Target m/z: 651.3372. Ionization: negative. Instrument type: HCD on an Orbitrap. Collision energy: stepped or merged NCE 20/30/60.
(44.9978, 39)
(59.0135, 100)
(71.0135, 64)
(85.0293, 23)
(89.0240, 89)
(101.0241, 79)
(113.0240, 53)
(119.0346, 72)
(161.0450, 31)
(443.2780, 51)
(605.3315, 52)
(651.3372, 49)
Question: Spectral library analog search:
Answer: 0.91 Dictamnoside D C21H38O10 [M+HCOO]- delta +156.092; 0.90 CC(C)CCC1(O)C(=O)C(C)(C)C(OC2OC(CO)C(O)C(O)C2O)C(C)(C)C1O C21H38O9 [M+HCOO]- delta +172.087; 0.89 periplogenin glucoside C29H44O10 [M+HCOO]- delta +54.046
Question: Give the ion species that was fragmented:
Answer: [M+HCOO]-
Question: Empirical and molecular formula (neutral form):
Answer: C33H50O10
Question: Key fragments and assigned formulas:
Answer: 119.0346 C4H7O4-; 101.0241 C4H5O3-; 89.0240 C3H5O3-; 71.0135 C3H3O2-; 59.0135 C2H3O2-
Question: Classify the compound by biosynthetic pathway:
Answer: Terpenoids / Steroids / Ergostane steroids
Question: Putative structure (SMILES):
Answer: C=C(CCC1=C(C)C2C(CC3C4CC=C5CC(O)CC(O)C5(C)C4C(O)CC32C)O1)COC1OC(CO)C(O)C(O)C1O
Question: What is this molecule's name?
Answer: (1beta,3beta,9xi,11alpha,14xi)-1,3,11-Trihydroxyfurosta-5,20(22),25-trien-27-yl beta-D-glucopyranoside
Question: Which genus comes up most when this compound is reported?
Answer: Helleborus
